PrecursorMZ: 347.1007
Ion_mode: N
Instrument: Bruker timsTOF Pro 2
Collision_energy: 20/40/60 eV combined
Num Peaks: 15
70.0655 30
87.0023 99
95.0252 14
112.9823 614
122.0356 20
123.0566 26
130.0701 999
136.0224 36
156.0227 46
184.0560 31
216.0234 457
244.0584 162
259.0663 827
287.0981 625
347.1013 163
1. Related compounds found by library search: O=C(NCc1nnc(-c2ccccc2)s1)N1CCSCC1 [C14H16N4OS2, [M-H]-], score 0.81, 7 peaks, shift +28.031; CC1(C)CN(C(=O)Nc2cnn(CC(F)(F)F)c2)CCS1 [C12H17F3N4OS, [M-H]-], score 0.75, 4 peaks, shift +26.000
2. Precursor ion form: [M-H]-
3. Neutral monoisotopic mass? 348.1079
4. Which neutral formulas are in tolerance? C16H20N4OS2 (+0.4 ppm), C15H22ClFN2O2S (+1.5 ppm), C13H21FN4O2S2 (-2.9 ppm), C24H13FN2 (+4.9 ppm); 95 CHNOPSFCl formulas within 10 ppm
5. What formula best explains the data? C16H20N4OS2
6. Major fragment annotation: 287.0981 C14H15N4OS-; 259.0663 C12H11N4OS-; 216.0234 C10H6N3OS-; 130.0701 C6H12NS-; 87.0023 C2H3N2S-; 70.0655 C4H8N-
7. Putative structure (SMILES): c1(-c2ccccc2)nnc(CNC(=O)N2CCSC(C)C2C)s1
